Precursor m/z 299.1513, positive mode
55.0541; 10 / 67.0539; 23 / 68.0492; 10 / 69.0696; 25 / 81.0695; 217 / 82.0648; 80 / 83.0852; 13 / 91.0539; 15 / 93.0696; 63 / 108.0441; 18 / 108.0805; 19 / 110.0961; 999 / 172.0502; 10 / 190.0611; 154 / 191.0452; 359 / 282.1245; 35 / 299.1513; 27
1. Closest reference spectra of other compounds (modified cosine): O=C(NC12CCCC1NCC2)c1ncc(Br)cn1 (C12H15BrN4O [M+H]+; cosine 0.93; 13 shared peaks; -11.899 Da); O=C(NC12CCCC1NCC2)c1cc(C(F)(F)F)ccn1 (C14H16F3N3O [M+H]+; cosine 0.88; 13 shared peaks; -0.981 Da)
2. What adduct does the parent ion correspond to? [M+H]+
3. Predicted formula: C16H18N4O2
4. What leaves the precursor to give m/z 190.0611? C7H11N
5. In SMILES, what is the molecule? O=C(NC12CCCC1NCC2)c1coc(-c2ccccn2)n1
6. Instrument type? Orbitrap ID-X
7. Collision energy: NCE 45
